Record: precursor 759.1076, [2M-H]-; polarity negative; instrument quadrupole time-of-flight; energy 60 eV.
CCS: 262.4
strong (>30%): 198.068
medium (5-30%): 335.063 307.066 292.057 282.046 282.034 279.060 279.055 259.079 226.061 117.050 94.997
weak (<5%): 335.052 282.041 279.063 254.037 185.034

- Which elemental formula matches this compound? C18H12N4O4S
- MS2 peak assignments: 307.066 C16H11N4OS-; 282.034 C14H8N3O2S-; 279.055 C11H11N4O3S-
- Structure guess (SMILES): O=C1CCC2(C(=O)O)N1c1ccccc1-c1nc(=O)c(-c3cccs3)nn12
